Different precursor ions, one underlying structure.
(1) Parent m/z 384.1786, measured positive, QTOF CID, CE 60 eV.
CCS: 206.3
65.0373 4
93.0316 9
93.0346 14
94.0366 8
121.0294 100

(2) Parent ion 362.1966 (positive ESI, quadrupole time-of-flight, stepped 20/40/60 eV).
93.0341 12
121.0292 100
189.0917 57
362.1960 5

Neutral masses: 361.1894 from 384.1786 as [M+Na]+, 361.1893 from 362.1966 as [M+H]+.
Which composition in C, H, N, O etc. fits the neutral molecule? C20H27NO5
Peak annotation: from the [M+Na]+ precursor, 121.0294 C7H5O2+, 93.0346 C6H5O+, 93.0316 C4H6NaO+
Output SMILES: O=C(O)CCN(C(=O)c1ccc(OC2CCCC2)cc1)C1CCOCC1
